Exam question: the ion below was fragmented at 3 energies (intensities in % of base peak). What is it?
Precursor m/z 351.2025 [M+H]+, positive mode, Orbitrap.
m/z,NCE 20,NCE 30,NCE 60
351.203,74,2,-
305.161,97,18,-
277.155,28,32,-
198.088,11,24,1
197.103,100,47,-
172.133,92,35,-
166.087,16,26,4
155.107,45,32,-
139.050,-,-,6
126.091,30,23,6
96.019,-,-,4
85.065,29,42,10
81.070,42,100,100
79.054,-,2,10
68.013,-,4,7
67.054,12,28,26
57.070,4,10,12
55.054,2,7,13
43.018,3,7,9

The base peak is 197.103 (C8H13N4O2+) when the collision energy is low and 81.070 (C6H9+) when it is high.
Question: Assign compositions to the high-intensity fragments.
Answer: 305.161 C15H21N4O3+, 197.103 C8H13N4O2+, 172.133 C9H18NO2+, 166.087 C9H12NO2+, 155.107 C9H15O2+, 126.091 C7H12NO+, 85.065 C5H9O+, 81.070 C6H9+
Question: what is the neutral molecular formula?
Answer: C17H26N4O4
Question: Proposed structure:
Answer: C(C)OC(=O)C1CCC(NC(=O)c2cn(C3CCOCC3)nn2)CC1
